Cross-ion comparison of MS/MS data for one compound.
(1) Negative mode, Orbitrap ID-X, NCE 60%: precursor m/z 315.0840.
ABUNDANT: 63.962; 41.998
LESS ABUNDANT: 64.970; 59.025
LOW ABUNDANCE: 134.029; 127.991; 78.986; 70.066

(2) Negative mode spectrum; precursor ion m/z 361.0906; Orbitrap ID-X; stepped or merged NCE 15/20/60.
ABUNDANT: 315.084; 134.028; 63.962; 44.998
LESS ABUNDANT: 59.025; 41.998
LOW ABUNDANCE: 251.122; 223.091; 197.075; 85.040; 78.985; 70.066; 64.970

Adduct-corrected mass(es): 316.0913 from 315.0840 as [M-H]-; 316.0924 from 361.0906 as [M+HCOO]-.
{"formula": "C13H20N2O3S2", "fragments": "from the [M+HCOO]- precursor, 315.084 C13H19N2O3S2-, 134.028 C4H8NO2S-, 63.962 O2S-, 59.025 CH3N2O-, 41.998 CNO-", "smiles": "N1(C(=O)NC(C)Cc2ccc(C)s2)CCS(=O)(=O)CC1"}
